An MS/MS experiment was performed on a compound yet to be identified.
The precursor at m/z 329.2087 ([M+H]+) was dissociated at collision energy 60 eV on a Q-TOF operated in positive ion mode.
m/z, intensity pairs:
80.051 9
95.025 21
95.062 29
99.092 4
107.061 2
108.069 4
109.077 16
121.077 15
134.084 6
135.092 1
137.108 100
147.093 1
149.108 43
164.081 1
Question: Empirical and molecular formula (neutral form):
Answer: C17H24N6O
Question: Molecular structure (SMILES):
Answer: C1CN(C(=O)c2cn[nH]c2)CCN1Cc1c(C)nc2n1CCCC2
